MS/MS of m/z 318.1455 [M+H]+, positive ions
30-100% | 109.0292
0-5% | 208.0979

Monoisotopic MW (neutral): 317.1376. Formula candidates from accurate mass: C16H19N3O4 (+2.1 ppm), C15H24ClNO4 (-3.7 ppm), C16H20ClN5 (-7.9 ppm); 41 CHNOPSFCl formulas within 10 ppm. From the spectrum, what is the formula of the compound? C16H19N3O4. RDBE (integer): 9. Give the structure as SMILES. O1CCN(C(=O)c2ccoc2C)C(c2nc(C3CC3)no2)C1C. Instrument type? Bruker timsTOF Pro 2. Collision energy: stepped 20/40/60 eV. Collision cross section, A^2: 171.7.
